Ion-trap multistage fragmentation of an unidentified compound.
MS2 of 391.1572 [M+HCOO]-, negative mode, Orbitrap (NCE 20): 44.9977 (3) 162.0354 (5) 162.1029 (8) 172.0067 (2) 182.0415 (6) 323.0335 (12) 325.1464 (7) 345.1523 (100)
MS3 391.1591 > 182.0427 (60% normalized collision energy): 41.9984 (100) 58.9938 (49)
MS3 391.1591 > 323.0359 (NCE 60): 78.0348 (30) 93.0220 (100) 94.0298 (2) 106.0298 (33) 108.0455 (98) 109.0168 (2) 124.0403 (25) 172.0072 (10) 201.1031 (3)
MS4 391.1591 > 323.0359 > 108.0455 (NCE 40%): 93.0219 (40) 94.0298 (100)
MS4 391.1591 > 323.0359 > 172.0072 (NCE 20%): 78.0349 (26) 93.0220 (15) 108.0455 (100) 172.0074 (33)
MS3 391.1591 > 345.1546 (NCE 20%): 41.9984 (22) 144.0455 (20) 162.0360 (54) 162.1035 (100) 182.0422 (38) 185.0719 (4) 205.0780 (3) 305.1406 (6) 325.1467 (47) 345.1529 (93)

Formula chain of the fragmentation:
C19H21F2N4O3- -(C10H15N3O2)-> C9H6F2NO-
C19H21F2N4O3- -(CH2O2)-> C18H19F2N4O-
Formula: C18H20F2N4O
Smiles: O=C(NC(c1ccccc1)C(F)F)N1CCn2nc(C3CC3)cc2C1
